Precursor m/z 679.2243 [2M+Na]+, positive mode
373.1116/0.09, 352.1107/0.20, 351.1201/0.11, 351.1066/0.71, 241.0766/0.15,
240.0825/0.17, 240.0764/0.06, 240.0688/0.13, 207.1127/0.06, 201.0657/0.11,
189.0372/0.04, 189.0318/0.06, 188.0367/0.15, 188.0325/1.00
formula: C16H16N4O4
precursor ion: C32H32N8NaO8+
fragments: 351.1066 C16H16N4NaO4+; 201.0657 C11H9N2O2+; 188.0325 C8H7NNaO3+
smiles: Cc1oc2ncnc(NC(=O)CCNC(=O)c3ccco3)c2c1C
instrument: Bruker timsTOF Pro 2
collision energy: 60 eV
ccs: 249.8
